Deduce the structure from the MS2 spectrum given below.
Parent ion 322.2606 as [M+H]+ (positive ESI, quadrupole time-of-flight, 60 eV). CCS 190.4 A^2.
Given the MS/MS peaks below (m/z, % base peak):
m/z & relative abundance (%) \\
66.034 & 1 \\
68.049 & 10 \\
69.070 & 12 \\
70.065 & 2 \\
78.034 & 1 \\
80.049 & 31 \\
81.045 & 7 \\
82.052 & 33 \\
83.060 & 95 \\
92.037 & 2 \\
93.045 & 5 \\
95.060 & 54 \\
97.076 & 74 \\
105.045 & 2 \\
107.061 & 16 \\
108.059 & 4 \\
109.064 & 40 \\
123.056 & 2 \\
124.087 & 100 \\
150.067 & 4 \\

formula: C17H31N5O
smiles: CN(C)C(CNC(=O)NC1CCC(C)(C)CC1)c1cnn(C)c1
